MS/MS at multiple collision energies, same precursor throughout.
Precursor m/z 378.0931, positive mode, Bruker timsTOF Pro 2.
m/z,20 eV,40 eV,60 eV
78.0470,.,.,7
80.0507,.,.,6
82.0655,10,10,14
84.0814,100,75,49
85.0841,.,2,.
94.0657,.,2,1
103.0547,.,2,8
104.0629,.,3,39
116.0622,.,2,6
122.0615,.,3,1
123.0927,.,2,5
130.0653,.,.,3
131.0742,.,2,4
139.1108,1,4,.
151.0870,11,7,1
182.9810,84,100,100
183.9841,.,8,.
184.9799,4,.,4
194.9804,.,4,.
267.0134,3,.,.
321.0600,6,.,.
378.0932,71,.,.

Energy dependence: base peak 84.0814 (C5H10N+) at low CE -> 182.9810 (C8H8Br+) at high CE.
ADDUCT	[M+H]+
FORMULA	C16H20BrN5O
SMILES	Cc1cc(Br)ccc1CNC(=O)c1cn(C2CCNCC2)nn1
